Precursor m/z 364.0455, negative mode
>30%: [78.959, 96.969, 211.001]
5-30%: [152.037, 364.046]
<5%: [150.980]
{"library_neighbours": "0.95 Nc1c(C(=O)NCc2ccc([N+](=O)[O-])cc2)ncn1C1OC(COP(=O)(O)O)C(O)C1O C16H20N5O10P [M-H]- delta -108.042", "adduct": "[M-H]-", "formula": "C10H13FN5O7P", "smiles": "Nc1nc(F)nc2c1ncn2C1OC(COP(=O)(O)O)C(O)C1O", "name": "fludarabine phosphate", "instrument": "Orbitrap ID-X", "collision_energy": "NCE 30%"}
